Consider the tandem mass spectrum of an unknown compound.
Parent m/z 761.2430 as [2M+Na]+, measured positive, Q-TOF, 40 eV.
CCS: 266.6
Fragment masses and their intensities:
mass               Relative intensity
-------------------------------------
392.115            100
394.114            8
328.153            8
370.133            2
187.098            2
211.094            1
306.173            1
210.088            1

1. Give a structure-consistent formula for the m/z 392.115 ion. C18H19N5NaO2S+
2. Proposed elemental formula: C18H19N5O2S
3. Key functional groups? aniline nitrogen; nitrile; sulfonamide; benzene ring; piperidine
4. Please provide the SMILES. N#Cc1nccnc1N1CCCC(S(=O)(=O)N2CCc3ccccc32)C1
